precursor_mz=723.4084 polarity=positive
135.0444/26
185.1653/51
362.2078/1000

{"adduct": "[2M+H]+", "formula": "C19H27N3O4", "smiles": "O=C(CC1CCCCC1)NCCNC(=O)NCc1ccc2c(c1)OCO2", "instrument": "Bruker timsTOF Pro 2", "collision_energy": "20 eV", "ccs": "267.8"}
